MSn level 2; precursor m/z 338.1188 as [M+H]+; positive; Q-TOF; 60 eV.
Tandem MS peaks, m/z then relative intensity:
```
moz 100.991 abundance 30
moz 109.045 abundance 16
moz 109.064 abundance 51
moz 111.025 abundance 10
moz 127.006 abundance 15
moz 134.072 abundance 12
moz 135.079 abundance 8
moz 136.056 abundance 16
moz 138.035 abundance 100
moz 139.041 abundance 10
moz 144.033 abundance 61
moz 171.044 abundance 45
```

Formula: C15H17ClFN5O
Groups: methoxy; aniline nitrogen; benzene ring; piperazine; pyrimidine; aryl fluoride; aryl chloride
Smiles: COc1cc(F)ccc1N1CCN(c2ncnc(N)c2Cl)CC1
